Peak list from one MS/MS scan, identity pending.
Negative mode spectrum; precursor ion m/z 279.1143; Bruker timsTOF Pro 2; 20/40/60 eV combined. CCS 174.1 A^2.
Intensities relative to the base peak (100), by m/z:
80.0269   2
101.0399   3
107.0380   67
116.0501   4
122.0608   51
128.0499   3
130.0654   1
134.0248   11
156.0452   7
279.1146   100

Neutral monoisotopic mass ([M-H]-): 279.1143 + 1.0073 = 280.1216 Da
24 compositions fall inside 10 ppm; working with C17H16N2O2 (+1.4 ppm; RDBE 11).
Fragment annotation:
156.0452 C10H6NO-, loss of C7H9NO
134.0248 C7H4NO2-, loss of C10H11N
122.0608 C7H8NO-, loss of C10H7NO
116.0501 C8H6N-, loss of C9H9NO2
107.0380 C6H5NO-, loss of C11H10NO
101.0399 C8H5-, loss of C9H10N2O2
Everything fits C#Cc1cccc(NCC(=O)Nc2cccc(OC)c2)c1, a C17H16N2O2 molecule.
